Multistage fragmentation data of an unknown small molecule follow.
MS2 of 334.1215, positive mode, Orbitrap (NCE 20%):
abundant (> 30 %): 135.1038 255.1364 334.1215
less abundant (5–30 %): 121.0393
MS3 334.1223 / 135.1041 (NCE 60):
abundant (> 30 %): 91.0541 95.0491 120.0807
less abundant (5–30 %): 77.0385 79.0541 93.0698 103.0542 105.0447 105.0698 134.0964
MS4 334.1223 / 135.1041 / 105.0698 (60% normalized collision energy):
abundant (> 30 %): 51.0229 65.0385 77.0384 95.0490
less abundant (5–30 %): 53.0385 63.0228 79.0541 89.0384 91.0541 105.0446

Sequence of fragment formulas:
C16H20N3O3S+, minus C7H7N2O3S gives C9H13N+, minus CH4N gives C8H9+
1. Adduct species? [M+H]+
2. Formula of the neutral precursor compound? C16H19N3O3S
3. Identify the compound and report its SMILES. Cc1ccc(C)c(N(CC(=O)Nc2cccnc2)S(C)(=O)=O)c1
